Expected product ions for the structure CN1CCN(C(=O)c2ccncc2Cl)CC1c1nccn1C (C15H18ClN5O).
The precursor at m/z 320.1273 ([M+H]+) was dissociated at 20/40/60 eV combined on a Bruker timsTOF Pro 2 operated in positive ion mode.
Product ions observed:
83.0605 100 = C4H7N2+
84.9840 6
97.0764 4 = C5H9N2+
98.0840 59 = C5H10N2+
111.9951 24 = C5H3ClN+
139.9903 42 = C6H3ClNO+
174.1037 3
238.0749 65 = C11H13ClN3O+
320.1268 30 = C15H19ClN5O+
Collision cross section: 167.4
